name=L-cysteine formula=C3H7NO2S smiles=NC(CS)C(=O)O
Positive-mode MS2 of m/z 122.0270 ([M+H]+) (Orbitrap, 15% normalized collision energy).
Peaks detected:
dominant (above 30% of base peak): 76.0212	105.0001. intermediate (5-30%): 58.9947	86.9895	122.0267. minor (below 5%): 88.0228.
